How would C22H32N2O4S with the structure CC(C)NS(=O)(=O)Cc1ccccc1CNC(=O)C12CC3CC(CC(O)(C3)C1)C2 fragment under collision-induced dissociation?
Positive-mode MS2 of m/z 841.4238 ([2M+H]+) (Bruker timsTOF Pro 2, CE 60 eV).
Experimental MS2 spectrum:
**S (>30%)** 298.1811 [C19H24NO2+]	151.1121 [C10H15O+]
**M (5-30%)** 357.2545	118.0662 [C8H8N+]
**W (<5%)** 120.0824 [C8H10N+]	93.0700 [C7H9+]
CCS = 289.5
